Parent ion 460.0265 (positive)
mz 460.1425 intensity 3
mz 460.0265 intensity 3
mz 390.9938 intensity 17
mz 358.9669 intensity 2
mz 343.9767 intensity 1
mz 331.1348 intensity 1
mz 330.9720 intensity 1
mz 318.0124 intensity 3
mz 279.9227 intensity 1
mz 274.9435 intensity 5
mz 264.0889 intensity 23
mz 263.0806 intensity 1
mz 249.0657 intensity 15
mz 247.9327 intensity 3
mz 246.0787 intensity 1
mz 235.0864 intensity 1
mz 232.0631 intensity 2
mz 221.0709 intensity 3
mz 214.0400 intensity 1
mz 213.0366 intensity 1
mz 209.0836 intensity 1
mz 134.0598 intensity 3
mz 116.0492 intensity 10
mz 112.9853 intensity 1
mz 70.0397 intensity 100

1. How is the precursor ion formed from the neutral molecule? [M+H]+
2. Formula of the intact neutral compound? C18H14IN5O2
3. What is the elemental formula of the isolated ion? C18H15IN5O2+
4. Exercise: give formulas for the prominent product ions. 390.9938 C16H12IN2O2+; 116.0492 C8H6N+; 70.0397 C2H4N3+
5. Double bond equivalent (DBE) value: 14
6. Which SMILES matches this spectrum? c1nncn1N=Cc1cc(I)c(OCc2ccccc2C#N)c(OC)c1
7. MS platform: Orbitrap ID-X
8. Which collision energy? NCE 20%
